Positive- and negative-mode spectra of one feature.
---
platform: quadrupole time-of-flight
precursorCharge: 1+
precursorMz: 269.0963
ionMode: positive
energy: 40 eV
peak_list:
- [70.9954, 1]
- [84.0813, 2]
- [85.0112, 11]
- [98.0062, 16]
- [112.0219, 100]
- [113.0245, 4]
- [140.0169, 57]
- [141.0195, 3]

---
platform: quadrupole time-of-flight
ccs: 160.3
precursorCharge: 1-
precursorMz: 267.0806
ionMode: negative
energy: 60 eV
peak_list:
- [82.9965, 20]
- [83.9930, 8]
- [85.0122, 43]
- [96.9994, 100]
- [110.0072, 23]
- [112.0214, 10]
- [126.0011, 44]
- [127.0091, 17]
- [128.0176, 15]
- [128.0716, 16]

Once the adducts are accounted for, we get 268.0890 from 269.0963 as [M+H]+, 268.0879 from 267.0806 as [M-H]-.
Which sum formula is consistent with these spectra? C12H16N2O3S. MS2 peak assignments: from the [M+H]+ precursor, 140.0169 C6H6NOS+; 112.0219 C5H6NS+; 98.0062 C4H4NS+. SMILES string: CC1(C(=O)O)CCN(C(=O)CCc2cscn2)C1.
